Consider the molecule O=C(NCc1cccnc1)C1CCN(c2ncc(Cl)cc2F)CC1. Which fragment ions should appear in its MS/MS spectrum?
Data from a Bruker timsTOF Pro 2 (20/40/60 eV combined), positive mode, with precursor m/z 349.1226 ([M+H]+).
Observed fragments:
strong (>30%): 159.013 [C6H5ClFN2+] 241.055 [C11H11ClFN2O+] 349.123 [C17H19ClFN4O+] 213.059 [C10H11ClFN2+]
medium (5-30%): 185.028 [C8H7ClFN2+] 92.050 [C6H6N+]
CCS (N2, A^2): 178.1
